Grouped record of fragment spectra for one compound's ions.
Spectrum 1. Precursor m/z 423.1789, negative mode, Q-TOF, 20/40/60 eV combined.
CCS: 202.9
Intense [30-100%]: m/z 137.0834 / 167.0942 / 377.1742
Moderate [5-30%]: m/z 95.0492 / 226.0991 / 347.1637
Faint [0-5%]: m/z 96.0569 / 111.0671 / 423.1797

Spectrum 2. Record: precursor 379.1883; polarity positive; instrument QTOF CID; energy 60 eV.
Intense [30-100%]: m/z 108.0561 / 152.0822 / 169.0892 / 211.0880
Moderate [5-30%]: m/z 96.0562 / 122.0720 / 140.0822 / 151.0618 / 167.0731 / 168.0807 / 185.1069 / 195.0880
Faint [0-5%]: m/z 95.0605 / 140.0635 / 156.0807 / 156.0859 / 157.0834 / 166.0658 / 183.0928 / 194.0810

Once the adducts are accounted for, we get 378.1807 from 423.1789 as [M+HCOO]-; 378.1810 from 379.1883 as [M+H]+.
Q: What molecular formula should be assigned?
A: C20H22N6O2
Q: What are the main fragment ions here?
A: from the [M+H]+ precursor, 211.0880 C13H11N2O+, 195.0880 C8H11N4O2+, 169.0892 C12H11N+, 152.0822 C7H10N3O+, 108.0561 C5H6N3+
Q: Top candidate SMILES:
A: O=C(NCc1ccc(-c2ccncc2)cc1)NCc1nnc2n1CCOCC2
